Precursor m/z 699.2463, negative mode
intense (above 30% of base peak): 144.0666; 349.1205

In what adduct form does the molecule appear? [2M-H]-
What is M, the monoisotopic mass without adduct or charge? 350.1278
Give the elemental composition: C17H19FN2O5
Fragment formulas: 349.1205 C17H18FN2O5-; 144.0666 C6H10NO3-
Degree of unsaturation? 9
What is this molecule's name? 1-[1-(4-fluorophenyl)-2-oxopyrrolidine-3-carbonyl]-4-hydroxypiperidine-4-carboxylic acid
What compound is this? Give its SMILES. O=C(C1CCN(c2ccc(F)cc2)C1=O)N1CCC(O)(C(=O)O)CC1
Instrument: Bruker timsTOF Pro 2
CE: 40 eV
Collision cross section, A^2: 250.5
